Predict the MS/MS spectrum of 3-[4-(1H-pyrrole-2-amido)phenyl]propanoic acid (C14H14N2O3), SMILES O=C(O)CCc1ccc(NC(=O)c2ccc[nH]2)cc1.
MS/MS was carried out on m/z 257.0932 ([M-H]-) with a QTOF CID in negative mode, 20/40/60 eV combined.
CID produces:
m/z 109.040 | 8 C5H5N2O-; 110.024 | 13; 120.081 | 6 C8H10N-; 164.072 | 100 C9H10NO2-; 185.072 | 8 C11H9N2O-; 213.104 | 11 C13H13N2O-; 214.086 | 4; 257.092 | 78 C14H13N2O3-.
CCS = 186.4
